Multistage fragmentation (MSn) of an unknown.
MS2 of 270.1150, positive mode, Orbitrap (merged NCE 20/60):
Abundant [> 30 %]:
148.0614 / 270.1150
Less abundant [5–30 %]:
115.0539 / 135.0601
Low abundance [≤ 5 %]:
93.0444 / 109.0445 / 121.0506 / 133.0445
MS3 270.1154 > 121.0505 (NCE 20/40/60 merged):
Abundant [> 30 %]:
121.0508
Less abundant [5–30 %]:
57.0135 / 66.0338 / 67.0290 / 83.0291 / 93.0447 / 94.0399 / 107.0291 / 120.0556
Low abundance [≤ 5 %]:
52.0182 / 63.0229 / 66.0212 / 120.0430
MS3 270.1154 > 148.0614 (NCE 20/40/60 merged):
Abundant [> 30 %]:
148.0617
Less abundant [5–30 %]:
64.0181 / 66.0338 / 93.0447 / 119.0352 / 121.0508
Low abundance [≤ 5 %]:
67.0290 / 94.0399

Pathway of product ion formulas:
C14H13FN5+ -(C9H8FN)-> C5H5N4+
C14H13FN5+ -(C8H7F)-> C6H6N5+
adduct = [M+H]+
formula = C14H12FN5
smiles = Fc1cccc2c1CN(c1ncnc3[nH]ncc13)CC2
